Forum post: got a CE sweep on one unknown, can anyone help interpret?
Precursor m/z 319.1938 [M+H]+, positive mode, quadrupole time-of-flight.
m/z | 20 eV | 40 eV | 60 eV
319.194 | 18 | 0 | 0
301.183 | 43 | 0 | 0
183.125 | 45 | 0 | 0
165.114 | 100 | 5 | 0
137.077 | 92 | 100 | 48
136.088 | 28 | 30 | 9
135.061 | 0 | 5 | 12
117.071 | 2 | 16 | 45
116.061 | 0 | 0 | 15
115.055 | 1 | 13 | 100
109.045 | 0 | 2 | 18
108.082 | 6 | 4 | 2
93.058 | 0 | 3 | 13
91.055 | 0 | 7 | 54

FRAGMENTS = 301.183 C17H22FN4+, 183.125 C8H15N4O+, 137.077 C9H10F+, 135.061 C9H8F+, 109.045 C7H6F+
FORMULA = C17H23FN4O
NAME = 4-({1-[(1R)-1-(4-fluoro-2-methylphenyl)ethyl]-1H-1,2,3-triazol-4-yl}methyl)piperidin-4-ol
SMILES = C1CNCCC1(O)Cc1cn(C(C)c2ccc(F)cc2C)nn1
